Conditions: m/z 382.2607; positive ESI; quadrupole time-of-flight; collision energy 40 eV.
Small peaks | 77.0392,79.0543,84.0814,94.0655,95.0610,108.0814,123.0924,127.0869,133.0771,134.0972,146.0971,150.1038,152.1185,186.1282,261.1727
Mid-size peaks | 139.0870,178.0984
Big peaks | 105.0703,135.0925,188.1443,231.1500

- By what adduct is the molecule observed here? [M+H]+
- What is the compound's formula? C22H31N5O
- Key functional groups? tertiary amine, urea, benzene ring, piperidine, pyrrolidine, pyrazole
- SMILES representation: Cn1cc(C2CCN(C(=O)NC3CCN(CCc4ccccc4)CC3)C2)cn1
